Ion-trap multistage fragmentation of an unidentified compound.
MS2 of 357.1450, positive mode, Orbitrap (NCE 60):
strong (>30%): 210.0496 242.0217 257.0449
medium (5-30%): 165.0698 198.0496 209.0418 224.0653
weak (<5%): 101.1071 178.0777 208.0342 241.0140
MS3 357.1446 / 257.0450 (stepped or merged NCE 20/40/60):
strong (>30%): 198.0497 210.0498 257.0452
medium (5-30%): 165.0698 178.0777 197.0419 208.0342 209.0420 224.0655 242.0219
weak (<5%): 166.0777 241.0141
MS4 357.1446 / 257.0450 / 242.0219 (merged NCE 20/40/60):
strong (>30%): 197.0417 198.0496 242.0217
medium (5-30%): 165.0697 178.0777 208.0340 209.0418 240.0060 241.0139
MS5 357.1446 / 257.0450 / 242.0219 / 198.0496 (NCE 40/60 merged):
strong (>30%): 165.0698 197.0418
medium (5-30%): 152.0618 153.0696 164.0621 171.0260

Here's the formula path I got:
C20H25N2S2+, minus C5H12N2 gives C15H13S2+, minus CH3 gives C14H10S2+, minus CS gives C13H10S+
1. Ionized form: [M+H]+
2. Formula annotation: C20H24N2S2
3. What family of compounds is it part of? Benzothiepins / Dibenzothiepins
4. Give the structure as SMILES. c1(SC)ccc2c(c1)C(N1CCN(C)CC1)Cc1ccccc1S2
5. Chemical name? methiothepin
